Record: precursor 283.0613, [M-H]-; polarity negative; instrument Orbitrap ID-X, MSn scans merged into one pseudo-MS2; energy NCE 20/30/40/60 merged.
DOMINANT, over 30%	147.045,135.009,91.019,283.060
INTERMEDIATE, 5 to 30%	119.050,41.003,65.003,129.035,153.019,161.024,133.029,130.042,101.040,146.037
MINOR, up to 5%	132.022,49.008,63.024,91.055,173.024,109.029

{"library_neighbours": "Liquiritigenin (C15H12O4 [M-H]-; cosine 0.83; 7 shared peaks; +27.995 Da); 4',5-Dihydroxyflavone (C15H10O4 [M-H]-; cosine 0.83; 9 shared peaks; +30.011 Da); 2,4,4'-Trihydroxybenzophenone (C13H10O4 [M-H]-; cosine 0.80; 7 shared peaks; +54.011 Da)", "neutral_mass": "284.0685", "formula": "C16H12O5", "smiles": "c1cc(O)cc2c1C(=O)C(=Cc1ccc(O)c(O)c1)CO2", "name": "Sappanone a", "reported_from": "Biancaea sappan, Biancaea decapetala"}
